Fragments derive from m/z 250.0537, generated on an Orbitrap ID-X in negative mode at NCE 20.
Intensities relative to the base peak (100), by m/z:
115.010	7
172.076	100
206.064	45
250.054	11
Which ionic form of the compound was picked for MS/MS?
[M-H]-
Computed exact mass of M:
251.0616
Candidate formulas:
C13H6FN5 (+1.0 ppm), C12H13NO3S (-2.5 ppm), C7H13F4NO2S (+2.6 ppm); 9 CHNOPSFCl formulas within 5 ppm
Formula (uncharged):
C12H13NO3S
Present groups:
carboxylic acid; lactam; thioether; benzene ring
Identify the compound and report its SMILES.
O=C(O)C1CSC(Cc2ccccc2)C(=O)N1
